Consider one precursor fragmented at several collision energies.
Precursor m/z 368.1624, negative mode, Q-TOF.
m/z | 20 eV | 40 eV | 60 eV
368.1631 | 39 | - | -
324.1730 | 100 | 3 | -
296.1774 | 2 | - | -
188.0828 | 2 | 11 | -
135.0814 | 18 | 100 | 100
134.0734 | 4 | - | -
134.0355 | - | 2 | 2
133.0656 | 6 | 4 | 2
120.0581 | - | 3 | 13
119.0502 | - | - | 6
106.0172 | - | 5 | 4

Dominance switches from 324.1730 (C19H22N3O2-) to 135.0814 (C9H11O-) across the collision energy range.
{"adduct": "[M-H]-", "fragments": "324.1730 C19H22N3O2-, 188.0828 C10H10N3O-, 135.0814 C9H11O-, 120.0581 C6H6N3-", "formula": "C20H23N3O4", "smiles": "CC(C)c1ccc(OC2CCN(C(=O)c3cnc(C(=O)O)cn3)CC2)cc1"}
